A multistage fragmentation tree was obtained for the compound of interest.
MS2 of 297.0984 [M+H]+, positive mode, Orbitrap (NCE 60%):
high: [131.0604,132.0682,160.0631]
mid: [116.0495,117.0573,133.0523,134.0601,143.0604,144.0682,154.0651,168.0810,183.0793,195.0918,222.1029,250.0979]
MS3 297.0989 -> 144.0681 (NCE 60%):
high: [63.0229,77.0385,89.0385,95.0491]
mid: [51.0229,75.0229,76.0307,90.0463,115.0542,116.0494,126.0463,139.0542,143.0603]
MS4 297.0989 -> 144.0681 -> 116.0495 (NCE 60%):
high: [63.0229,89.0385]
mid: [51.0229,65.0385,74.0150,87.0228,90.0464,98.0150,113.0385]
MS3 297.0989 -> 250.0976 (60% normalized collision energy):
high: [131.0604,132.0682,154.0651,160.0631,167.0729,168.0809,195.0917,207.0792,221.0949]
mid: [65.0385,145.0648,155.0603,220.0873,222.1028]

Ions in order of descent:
C15H13N4O3+ -(C6H5N2O3)-> C9H8N2+ -(CH2N)-> C8H6N+
C15H13N4O3+ -(HNO2)-> C15H12N3O+
Deduce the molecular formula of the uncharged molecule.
C15H12N4O3
Translate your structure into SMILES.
Cc1cc([N+](=O)[O-])cnc1Oc1ccc(-n2cccn2)cc1
